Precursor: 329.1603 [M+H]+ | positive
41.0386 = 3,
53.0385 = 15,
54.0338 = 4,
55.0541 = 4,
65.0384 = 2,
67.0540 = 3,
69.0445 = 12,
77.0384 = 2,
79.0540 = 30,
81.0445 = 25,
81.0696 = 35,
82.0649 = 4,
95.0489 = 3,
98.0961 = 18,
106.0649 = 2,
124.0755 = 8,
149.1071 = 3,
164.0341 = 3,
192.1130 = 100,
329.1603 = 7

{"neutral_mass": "328.1535", "formula": "C17H20N4O3", "fragments": "192.1130 C10H14N3O+, 124.0755 C7H10NO+, 98.0961 C6H12N+, 81.0696 C6H9+, 81.0445 C4H5N2+, 79.0540 C6H7+, 69.0445 C3H5N2+, 53.0385 C4H5+", "rdbe": "10", "smiles": "O=C(Nc1ccc2c(c1)OCO2)N1CCC(Cn2cccn2)CC1", "instrument": "Orbitrap ID-X, MSn scans merged into one pseudo-MS2", "collision_energy": "stepped or merged NCE 20/30/40/60"}
